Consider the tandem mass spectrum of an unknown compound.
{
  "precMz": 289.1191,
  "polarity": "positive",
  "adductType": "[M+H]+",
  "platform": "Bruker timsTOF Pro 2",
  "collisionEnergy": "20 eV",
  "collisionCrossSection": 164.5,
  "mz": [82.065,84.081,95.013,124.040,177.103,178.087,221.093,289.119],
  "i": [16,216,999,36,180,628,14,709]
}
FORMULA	C15H16N2O4
SMILES	O=C(NC1CCN(C(=O)c2ccoc2)CC1)c1ccoc1
NAME	N-[1-(furan-3-carbonyl)piperidin-4-yl]furan-3-carboxamide
